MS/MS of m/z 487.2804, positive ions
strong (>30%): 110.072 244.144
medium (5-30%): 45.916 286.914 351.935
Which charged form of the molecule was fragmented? [2M+H]+
Elemental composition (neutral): C14H17N3O
What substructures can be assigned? amide; benzene ring; pyrazole
Compound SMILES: Cc1ccc(C(=O)Nc2c(C)n[nH]c2C)cc1C
MS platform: Bruker timsTOF Pro 2
Energy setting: 60 eV
CCS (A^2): 232.0
